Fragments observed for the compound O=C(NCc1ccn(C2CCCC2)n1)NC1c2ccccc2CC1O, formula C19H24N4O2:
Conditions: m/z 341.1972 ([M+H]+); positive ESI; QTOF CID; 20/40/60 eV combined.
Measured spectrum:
high, > 30 %	81.0454 133.0652 149.1078 166.1345
mid, 5–30 %	105.0705 150.1021 192.1137 209.1406 341.1982
low, ≤ 5 %	79.0553 115.0547 323.1873
